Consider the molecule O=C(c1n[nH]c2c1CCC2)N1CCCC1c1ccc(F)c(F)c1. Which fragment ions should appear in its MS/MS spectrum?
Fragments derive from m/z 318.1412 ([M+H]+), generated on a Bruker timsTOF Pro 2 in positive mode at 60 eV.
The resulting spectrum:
<mass>135.0562 77.0389 127.0360 80.0500 67.0419</mass>
<abundance>100 22 15 4 3</abundance>
Collision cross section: 172.9
